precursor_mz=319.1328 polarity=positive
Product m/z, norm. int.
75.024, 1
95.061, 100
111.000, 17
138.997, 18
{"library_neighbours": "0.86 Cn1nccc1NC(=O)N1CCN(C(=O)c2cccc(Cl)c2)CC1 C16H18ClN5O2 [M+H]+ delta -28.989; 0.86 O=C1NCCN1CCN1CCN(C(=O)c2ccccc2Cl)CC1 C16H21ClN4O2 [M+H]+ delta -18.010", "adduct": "[M+H]+", "neutral_mass": "318.1247", "formula": "C16H19ClN4O", "fragments": "111.000 C6H4Cl+; 95.061 C5H7N2+", "smiles": "Cn1nccc1CN1CCN(C(=O)c2ccc(Cl)cc2)CC1", "instrument": "Bruker timsTOF Pro 2", "collision_energy": "60 eV", "ccs": "182.1"}
